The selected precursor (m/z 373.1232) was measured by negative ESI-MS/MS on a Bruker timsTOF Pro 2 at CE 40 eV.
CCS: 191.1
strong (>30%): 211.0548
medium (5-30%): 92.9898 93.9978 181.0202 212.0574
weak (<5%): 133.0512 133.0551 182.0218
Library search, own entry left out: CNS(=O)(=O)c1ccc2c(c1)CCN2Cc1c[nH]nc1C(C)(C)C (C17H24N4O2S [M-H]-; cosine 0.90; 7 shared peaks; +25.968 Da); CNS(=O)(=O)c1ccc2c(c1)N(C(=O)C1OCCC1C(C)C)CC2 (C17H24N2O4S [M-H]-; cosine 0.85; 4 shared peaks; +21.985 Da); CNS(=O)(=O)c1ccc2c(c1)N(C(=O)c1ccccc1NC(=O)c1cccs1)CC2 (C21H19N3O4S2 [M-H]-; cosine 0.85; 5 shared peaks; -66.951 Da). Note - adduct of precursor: [M-H]-. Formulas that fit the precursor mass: C19H22N2O4S (+1.2 ppm), C20H18N6S (-2.4 ppm), C13H23N6O3PS (+4.0 ppm), C11H27ClN6O2S2 (-5.5 ppm), C15H24ClN4O3P (+8.1 ppm); 115 CHNOPSFCl formulas within 10 ppm. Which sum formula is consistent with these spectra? C19H22N2O4S. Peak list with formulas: 211.0548 C9H11N2O2S-; 181.0202 C8H7NO2S-; 93.9978 CH4NO2S-; 92.9898 CH3NO2S-. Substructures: amide, alcohol, sulfonamide, benzene ring. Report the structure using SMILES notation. O=S(=O)(NC)c1ccc2c(c1)CCN2C(=O)CC(O)Cc1ccccc1. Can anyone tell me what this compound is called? 1-(3-hydroxy-4-phenylbutanoyl)-N-methyl-2,3-dihydro-1H-indole-5-sulfonamide.
